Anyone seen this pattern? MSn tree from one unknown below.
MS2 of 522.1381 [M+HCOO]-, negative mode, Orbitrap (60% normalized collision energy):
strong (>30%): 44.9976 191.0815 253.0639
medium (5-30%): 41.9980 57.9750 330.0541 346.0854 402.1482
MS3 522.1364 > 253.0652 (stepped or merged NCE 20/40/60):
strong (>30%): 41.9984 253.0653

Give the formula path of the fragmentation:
C23H28N3O7S2- -(C12H15NO4S)-> C11H13N2O3S-
1. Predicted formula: C22H27N3O5S2
2. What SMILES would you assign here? CCCCN1C(SCC(=O)NCc2cccc(OC)c2OC)=NS(=O)(=O)c2ccccc21
